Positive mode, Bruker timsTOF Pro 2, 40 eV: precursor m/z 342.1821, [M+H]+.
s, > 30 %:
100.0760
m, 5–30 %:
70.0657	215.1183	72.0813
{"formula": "C19H23N3O3", "precursor_ion": "C19H24N3O3+", "groups": "amide, tertiary amine, benzene ring, pyridine, morpholine", "smiles": "Cc1cccc(Oc2ncccc2NC(=O)C2CN(C)CCO2)c1C"}
